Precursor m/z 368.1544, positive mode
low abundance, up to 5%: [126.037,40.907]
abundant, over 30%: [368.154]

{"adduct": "[M+H]+", "candidate_formulas": "C16H22FN5O2S (-1.9 ppm), C16H28ClFNO3P (-2.2 ppm), C17H23FN3O3P (+2.8 ppm); 38 CHNOPSFCl formulas within 5 ppm", "formula": "C16H22FN5O2S", "precursor_ion": "C16H23FN5O2S+", "fragments": "126.037 C6H8NS+", "smiles": "Cc1nc(NCCNS(=O)(=O)c2cc(F)ccc2C)cc(N(C)C)n1", "instrument": "Orbitrap ID-X", "collision_energy": "20% (normalized)"}
